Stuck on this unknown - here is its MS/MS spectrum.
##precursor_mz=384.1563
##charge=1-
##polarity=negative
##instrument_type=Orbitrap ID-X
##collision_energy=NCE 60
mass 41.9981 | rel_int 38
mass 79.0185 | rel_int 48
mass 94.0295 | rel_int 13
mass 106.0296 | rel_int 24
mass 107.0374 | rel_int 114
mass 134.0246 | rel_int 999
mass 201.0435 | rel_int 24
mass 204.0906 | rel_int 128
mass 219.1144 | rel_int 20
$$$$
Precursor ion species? [M-H]-. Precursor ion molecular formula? C20H22N3O5-. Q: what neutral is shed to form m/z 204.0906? C9H10NO3. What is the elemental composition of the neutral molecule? C20H23N3O5. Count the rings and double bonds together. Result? 11. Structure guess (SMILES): COc1ccc(NC(=O)C2CCCN2C(=O)C(C)NC(=O)c2ccco2)cc1.
